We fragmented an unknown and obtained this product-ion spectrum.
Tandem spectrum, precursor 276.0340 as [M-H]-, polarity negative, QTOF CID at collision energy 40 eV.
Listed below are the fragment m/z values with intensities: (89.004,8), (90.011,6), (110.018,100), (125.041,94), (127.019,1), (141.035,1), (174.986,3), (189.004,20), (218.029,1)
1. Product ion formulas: 189.004 C7H6FO3S-; 125.041 C7H6FO-; 110.018 C6H3FO-; 90.011 C6H2O-
2. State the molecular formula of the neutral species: C10H12FNO5S
3. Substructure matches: carboxylic acid; methoxy; sulfonamide; benzene ring; aryl fluoride
4. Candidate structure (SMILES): COc1cc(S(=O)(=O)N(C)CC(=O)O)ccc1F
